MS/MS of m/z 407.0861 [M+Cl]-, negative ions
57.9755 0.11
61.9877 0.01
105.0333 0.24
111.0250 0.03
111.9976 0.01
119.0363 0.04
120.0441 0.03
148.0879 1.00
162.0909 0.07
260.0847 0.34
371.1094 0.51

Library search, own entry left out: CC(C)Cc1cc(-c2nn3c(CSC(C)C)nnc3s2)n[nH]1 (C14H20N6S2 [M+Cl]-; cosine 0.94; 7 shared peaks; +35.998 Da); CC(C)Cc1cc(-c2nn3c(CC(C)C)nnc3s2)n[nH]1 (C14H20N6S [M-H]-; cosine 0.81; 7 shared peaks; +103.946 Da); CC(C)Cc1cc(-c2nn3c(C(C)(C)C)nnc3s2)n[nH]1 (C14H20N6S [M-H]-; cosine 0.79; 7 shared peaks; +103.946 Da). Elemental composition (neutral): C17H17FN6OS. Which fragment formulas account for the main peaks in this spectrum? 371.1094 C17H16FN6OS-; 111.0250 C6H4FO-. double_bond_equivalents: 12. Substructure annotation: benzene ring, pyrazole, aryl fluoride. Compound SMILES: CC(C)Cc1cc(-c2nn3c(COc4ccc(F)cc4)nnc3s2)n[nH]1. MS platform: Orbitrap ID-X, MSn scans merged into one pseudo-MS2. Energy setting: stepped or merged NCE 15/20/40/60.
